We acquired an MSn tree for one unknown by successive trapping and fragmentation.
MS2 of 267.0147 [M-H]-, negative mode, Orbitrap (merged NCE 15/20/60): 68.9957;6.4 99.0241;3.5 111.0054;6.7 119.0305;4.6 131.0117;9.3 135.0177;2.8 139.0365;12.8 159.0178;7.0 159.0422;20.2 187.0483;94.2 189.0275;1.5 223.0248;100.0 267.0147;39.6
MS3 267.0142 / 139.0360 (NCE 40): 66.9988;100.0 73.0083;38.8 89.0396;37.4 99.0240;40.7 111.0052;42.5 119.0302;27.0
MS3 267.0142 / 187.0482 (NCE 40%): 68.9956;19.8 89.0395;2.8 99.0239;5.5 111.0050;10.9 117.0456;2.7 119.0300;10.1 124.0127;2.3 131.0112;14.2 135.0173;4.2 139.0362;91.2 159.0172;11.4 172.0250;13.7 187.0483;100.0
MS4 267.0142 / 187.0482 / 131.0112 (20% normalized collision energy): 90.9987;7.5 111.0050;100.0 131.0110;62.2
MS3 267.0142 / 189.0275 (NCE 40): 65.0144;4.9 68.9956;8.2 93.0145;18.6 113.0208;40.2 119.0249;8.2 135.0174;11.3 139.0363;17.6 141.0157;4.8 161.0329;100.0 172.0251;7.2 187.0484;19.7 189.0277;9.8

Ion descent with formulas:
C9H7ClF3N2O2-, minus CHClO2 gives C8H6F3N2-, minus C2H4N2 gives C6H2F3-
C9H7ClF3N2O2-, minus C2H3ClO gives C7H4F3N2O-
{"formula": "C9H8ClF3N2O2", "smiles": "O=C(O)Cn1nc(C(F)(F)F)c(Cl)c1C1CC1"}
